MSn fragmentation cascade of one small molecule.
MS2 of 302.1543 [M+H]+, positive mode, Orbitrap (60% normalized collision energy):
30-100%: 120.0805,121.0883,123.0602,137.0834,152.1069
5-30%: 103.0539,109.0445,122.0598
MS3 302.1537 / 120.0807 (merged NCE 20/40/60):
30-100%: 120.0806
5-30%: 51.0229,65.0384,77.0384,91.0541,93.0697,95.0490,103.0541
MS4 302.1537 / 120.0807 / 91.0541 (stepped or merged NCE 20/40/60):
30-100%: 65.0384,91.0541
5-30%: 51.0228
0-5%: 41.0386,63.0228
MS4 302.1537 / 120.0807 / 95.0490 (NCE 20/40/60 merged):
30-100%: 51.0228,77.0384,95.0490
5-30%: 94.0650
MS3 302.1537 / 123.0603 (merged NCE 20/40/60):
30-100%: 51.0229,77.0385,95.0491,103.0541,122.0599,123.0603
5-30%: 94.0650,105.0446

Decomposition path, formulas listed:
C18H21FNO2+, minus C10H11FO2 gives C8H10N+, minus CH3N gives C7H7+
C18H21FNO2+, minus C10H13NO2 gives C8H8F+
formula	C18H20FNO2
smiles	COc1c(C)cc(NC(=O)CCc2ccccc2F)cc1C
